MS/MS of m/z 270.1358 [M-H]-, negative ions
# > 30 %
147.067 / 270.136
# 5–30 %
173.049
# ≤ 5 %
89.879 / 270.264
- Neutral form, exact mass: 271.1433
- Possible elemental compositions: C14H17N5O (-0.9 ppm), C6H19ClFN9 (-1.9 ppm), C9H17F4N5 (+3.9 ppm), C8H19F2N5O3 (-9.3 ppm); 14 CHNOPSFCl formulas within 10 ppm
- So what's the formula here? C14H17N5O
- Identify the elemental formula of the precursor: C14H16N5O-
- Main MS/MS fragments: 173.049 C8H5N4O-; 147.067 C7H7N4-
- Which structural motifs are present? urea; pyridine
- Structure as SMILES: Cc1nc2ccc(NC(=O)N3CCC34CCC4)cn2n1
- Identified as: N-{2-methyl-[1,2,4]triazolo[1,5-a]pyridin-6-yl}-1-azaspiro[3.3]heptane-1-carboxamide
- Which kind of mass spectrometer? Bruker timsTOF Pro 2
- Energy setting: 20 eV
- CCS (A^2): 168.6
